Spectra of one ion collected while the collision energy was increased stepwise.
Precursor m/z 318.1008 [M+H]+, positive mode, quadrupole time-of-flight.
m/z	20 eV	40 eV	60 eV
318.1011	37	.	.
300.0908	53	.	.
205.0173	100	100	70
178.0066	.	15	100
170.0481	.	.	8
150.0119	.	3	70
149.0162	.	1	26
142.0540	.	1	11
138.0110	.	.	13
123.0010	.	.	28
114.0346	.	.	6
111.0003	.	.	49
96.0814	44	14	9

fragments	300.0908 C16H15ClN3O+, 205.0173 C10H6ClN2O+, 111.0003 C6H4Cl+, 96.0814 C6H10N+
formula	C16H16ClN3O2
smiles	c1ccc(Cl)cc1-c1n[nH]cc1C(=O)N1CC(O)C2(CC2)C1
